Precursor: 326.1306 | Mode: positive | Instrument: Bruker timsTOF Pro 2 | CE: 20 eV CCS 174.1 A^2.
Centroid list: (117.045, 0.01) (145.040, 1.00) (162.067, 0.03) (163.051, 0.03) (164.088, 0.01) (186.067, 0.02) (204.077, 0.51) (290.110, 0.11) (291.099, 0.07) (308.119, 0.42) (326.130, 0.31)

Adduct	[M+H]+
Formula	C18H16FN3O2
Groups	amide, alcohol, benzene ring, pyrrolidine, imidazole, aryl fluoride
Smiles	c12cccc(C(=O)N3CC(O)CC3c3cccc(F)c3)c1nc[nH]2
